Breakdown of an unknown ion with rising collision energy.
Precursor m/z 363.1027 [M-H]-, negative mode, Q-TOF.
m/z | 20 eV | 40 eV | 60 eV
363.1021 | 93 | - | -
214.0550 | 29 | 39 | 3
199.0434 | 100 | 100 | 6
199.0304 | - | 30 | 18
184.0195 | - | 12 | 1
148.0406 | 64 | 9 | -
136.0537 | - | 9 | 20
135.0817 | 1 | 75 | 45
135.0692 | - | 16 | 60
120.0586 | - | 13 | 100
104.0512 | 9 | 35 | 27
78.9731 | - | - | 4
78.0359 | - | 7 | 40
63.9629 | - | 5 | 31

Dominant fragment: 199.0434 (C9H11O3S-) at low energy, 120.0586 (C8H8O-) at high energy.
Product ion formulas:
214.0550 C9H12NO3S-; 199.0434 C9H11O3S-; 148.0406 C8H6NO2-; 135.0817 C9H11O-; 135.0692 C8H9NO-; 120.0586 C8H8O-; 104.0512 C7H6N-; 78.0359 C5H4N-
What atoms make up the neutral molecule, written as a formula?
C17H20N2O5S
Connectivity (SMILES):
COc1cc(C)c(S(=O)(=O)NC(Cc2ccncc2)C(=O)O)cc1C
